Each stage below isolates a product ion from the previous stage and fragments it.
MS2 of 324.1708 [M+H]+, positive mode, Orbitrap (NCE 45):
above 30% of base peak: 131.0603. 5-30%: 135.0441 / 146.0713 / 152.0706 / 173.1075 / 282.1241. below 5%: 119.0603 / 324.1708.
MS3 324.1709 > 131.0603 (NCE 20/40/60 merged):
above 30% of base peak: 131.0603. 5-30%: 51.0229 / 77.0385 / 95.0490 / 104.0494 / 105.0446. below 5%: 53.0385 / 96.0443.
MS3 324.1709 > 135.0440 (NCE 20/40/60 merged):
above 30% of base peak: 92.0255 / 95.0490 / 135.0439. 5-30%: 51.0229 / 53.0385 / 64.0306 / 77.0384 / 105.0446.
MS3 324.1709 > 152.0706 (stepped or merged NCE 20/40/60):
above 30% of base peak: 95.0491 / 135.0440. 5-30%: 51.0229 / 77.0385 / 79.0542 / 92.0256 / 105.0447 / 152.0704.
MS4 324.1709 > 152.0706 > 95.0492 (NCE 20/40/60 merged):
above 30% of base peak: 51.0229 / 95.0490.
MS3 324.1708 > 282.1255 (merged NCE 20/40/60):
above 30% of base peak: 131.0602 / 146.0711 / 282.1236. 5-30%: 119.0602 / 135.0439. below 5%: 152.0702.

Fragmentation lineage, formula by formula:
C19H22N3O2+ -(C11H15NO2)-> C8H7N2+
C19H22N3O2+ -(C11H15N3)-> C8H7O2+
C19H22N3O2+ -(C11H12N2)-> C8H10NO2+ -(C2H3NO)-> C6H7O+
C19H22N3O2+ -(C3H6)-> C16H16N3O2+
1. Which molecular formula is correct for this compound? C19H21N3O2
2. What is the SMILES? COc1ccccc1C(=O)NCc1ccc2c(c1)ncn2C(C)C
3. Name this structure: 2-METHOXY-N-{[1-(PROPAN-2-YL)-1H-1,3-BENZODIAZOL-5-YL]METHYL}BENZAMIDE
